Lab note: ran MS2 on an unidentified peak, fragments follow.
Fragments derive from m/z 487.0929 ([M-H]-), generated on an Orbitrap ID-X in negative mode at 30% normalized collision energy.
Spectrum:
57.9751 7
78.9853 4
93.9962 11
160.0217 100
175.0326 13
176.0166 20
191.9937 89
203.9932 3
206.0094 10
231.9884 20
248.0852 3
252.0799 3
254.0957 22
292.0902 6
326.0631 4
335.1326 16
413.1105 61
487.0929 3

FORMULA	C22H24N4O3S3
SMILES	CS(=O)(=O)N1CCN(c2ccccc2NC(=O)CSc2nc(-c3ccccc3)cs2)CC1
